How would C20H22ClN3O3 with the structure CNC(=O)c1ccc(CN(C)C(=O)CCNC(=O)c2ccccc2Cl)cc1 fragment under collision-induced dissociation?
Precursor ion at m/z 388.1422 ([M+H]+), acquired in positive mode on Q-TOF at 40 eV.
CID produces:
138.995, 100
148.076, 48
120.081, 29
168.021, 12
210.032, 8
233.129, 6
179.119, 4
156.021, 3
111.000, 2
202.087, 2
